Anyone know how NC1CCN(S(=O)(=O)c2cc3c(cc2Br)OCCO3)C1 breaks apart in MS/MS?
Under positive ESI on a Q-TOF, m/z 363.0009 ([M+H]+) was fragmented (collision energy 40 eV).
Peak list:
Product m/z,norm. int. %,Annotation
149.0385,3,
156.9294,2,C5H2BrO+
184.9238,20,C6H2BrO2+
212.9552,100,C8H6BrO2+
228.9506,12,
276.9171,6,C8H6BrO4S+
